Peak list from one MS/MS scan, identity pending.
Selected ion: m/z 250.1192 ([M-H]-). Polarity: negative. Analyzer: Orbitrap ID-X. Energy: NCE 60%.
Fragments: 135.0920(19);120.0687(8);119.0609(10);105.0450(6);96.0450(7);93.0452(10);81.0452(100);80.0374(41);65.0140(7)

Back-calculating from [M-H]-, 250.1192 + 1.0073 yields a neutral mass of 251.1265 Da.
Got 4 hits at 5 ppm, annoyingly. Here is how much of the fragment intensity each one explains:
C10H19F2N3S -1.2 ppm, 89%
C7H18ClN7O +1.4 ppm, 71%
C12H17N3O3 -2.1 ppm, 100%
C12H20ClF2N +4.9 ppm, 0%
C12H17N3O3 explains m/z 96.0450 as C5H6NO-, a fragment for which C10H19F2N3S has no subformula.
The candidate C12H17N3O3 wins on explained fragment intensity; error -2.1 ppm, RDBE 6.
Fragment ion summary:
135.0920 C8H11N2-, loss of C4H5NO3
120.0687 C7H8N2-, loss of C5H8NO3
119.0609 C7H7N2-, loss of C5H9NO3
105.0450 C6H5N2-, loss of C6H11NO3
96.0450 C5H6NO-, loss of C7H10N2O2
93.0452 C5H5N2-, loss of C7H11NO3
81.0452 C4H5N2-, loss of C8H11NO3
80.0374 C4H4N2-, loss of C8H12NO3
65.0140 C3HN2-, loss of C9H15NO3
Proposed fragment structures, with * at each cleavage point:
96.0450 *CCC(=O)N(*)CC
93.0452 *C(*)c1nccn1C
81.0452 *c1nccn1C
80.0374 *c1nccn1C
Annotation: CCN1C(=O)CCC(C(=O)O)C1c1nccn1C, C12H17N3O3
